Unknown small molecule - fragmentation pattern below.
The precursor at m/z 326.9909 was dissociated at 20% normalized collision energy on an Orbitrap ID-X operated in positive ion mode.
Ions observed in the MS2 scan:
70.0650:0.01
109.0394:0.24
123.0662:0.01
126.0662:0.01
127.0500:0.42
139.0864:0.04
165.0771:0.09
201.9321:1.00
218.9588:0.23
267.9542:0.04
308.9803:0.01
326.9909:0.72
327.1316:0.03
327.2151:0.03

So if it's [M+H]+, the molecule itself is 326.9909 - 1.0073 = 325.9836 Da.
Elemental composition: C11H11BrN4OS, -0.2 ppm, RDBE 8.
Interpretation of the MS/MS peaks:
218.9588 C6H8BrN2S+, loss of C5H4N2O
201.9321 C6H5BrNS+, loss of C5H7N3O
165.0771 C7H9N4O+, loss of C4H3BrS
109.0394 C5H5N2O+, loss of C6H7BrN2S
Explained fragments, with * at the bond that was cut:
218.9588 *NN=C(C)c1ccc(Br)s1
201.9321 *N=C(C)c1ccc(Br)s1
165.0771 *C(C)=NNC(=O)c1cc(C)[nH]n1
109.0394 *C(=O)c1cc(C)[nH]n1
Compound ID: N'-[1-(5-bromo-2-thienyl)ethylidene]-3-methyl-1H-pyrazole-5-carbohydrazide; molecular formula C11H11BrN4OS; SMILES CC(=NNC(=O)c1cc(C)[nH]n1)c1ccc(Br)s1
